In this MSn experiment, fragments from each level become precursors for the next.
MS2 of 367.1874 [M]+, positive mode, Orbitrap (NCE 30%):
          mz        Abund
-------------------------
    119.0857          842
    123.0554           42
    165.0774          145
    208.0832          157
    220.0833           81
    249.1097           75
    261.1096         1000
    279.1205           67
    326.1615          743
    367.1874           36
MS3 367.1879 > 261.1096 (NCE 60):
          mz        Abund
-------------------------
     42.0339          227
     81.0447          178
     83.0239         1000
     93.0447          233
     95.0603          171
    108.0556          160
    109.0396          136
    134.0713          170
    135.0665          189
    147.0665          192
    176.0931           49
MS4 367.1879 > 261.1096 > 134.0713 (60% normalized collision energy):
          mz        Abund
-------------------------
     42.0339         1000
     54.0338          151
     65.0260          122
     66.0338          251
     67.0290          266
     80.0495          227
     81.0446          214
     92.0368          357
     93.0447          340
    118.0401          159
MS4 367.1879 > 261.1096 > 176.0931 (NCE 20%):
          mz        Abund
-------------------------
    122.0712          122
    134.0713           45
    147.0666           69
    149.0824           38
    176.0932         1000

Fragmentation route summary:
C19H23N6O2+ -(C8H10)-> C11H13N6O2+ -(C4H5N3O2)-> C7H8N3+
C19H23N6O2+ -(C8H10)-> C11H13N6O2+ -(C3H3NO2)-> C8H10N5+
- State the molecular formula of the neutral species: C19H23N6O2+
- Candidate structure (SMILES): CC1=NNC2=[N+](C1C)C1C(=O)N(Cc3cc(C)ccc3C)C(=O)N(C)C1=N2
